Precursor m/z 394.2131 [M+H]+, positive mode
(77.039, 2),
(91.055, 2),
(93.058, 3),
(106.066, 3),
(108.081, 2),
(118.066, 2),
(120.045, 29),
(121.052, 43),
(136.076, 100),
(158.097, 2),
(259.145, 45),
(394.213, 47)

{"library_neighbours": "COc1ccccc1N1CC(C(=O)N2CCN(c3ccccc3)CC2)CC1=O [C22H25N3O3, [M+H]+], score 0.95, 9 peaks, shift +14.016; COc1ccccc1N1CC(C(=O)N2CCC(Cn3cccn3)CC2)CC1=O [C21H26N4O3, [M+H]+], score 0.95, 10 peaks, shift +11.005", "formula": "C23H27N3O3", "fragments": "259.145 C15H19N2O2+, 136.076 C8H10NO+, 121.052 C7H7NO+, 120.045 C7H6NO+", "smiles": "COc1ccccc1N1CC(C(=O)N2CCCN(c3ccccc3)CC2)CC1=O", "name": "1-(2-methoxyphenyl)-4-(4-phenyl-1,4-diazepane-1-carbonyl)pyrrolidin-2-one", "instrument": "Bruker timsTOF Pro 2", "collision_energy": "20/40/60 eV combined", "ccs": "188.3"}
